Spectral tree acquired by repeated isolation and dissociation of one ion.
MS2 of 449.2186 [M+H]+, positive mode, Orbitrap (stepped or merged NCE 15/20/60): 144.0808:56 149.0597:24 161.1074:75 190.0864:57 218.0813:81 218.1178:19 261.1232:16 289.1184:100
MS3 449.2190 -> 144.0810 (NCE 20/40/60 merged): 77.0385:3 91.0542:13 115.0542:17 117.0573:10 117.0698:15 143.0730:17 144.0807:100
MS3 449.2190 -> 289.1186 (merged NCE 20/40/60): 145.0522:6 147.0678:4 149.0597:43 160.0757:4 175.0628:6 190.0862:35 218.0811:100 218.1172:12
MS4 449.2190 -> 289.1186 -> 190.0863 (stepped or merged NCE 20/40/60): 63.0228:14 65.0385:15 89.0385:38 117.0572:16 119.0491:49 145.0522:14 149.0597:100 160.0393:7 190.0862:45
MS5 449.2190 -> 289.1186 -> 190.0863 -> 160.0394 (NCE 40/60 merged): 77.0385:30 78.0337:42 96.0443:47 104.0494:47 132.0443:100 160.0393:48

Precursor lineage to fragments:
C25H29N4O4+ -(C15H19N3O4)-> C10H10N+
C25H29N4O4+ -(C10H12N2)-> C15H17N2O4+ -(C4H5NO2)-> C11H12NO2+ -(C2H6)-> C9H6NO2+
1. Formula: C25H28N4O4
2. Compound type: Organic acids and derivatives / Carboxylic acids and derivatives
3. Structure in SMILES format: C(CNC(=O)C(C)NC(=O)c1cc2c(OC)ccc(OC)c2n1C)c1c[nH]c2ccccc12
